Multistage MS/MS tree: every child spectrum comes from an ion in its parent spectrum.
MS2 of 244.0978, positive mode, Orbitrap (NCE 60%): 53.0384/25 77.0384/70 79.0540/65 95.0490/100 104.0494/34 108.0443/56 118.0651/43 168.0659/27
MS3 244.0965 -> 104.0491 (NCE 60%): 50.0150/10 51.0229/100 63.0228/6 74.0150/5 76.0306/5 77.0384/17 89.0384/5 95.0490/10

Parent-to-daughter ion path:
C14H14NO3+ -(C7H8O3)-> C7H6N+
Which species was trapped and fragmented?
[M+H]+
Candidate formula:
C14H13NO3
Resolved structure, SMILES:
c1ccc(-n2c(C)c(C(=O)O)c(C)cc2=O)cc1
